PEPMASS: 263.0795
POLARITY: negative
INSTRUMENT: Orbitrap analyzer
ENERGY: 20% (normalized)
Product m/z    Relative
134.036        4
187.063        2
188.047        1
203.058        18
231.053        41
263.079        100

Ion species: [M-H]-
What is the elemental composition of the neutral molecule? C11H12N4O4
Predicted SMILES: COC(=O)C(C)NC(=O)c1ccc2[nH]c(=O)[nH]c2n1
